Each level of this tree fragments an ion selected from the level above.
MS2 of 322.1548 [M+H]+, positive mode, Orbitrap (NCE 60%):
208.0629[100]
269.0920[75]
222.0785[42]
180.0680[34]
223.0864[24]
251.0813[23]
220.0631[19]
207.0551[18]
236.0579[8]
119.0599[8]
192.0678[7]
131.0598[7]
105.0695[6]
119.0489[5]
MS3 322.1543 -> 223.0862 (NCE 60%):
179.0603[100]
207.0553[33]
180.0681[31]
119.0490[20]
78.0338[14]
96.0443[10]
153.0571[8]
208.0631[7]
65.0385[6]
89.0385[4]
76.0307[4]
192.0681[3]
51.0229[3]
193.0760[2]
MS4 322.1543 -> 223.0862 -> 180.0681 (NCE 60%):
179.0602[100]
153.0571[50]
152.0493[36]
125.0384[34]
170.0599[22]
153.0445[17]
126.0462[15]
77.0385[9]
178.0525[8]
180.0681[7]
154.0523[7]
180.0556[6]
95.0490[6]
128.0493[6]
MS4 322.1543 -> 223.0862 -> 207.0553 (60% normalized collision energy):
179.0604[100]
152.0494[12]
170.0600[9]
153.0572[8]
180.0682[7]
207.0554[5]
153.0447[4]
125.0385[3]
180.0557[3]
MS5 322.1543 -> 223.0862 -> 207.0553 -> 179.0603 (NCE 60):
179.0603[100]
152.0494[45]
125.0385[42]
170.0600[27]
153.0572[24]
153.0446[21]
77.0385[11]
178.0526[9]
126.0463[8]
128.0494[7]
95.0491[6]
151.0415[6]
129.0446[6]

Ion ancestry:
C19H20N3O2+ -(C5H9NO)-> C14H11N2O+ -(C2H3O)-> C12H8N2+
C19H20N3O2+ -(C5H9NO)-> C14H11N2O+ -(CH4)-> C13H7N2O+ -(CO)-> C12H7N2+
Q: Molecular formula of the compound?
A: C19H19N3O2
Q: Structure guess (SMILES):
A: COc1ccc(-c2c(C(=O)N3CCCC3)nc3ccccn23)cc1
Q: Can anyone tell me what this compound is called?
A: 1-[3-(4-METHOXYPHENYL)IMIDAZO[1,2-A]PYRIDINE-2-CARBONYL]PYRROLIDINE
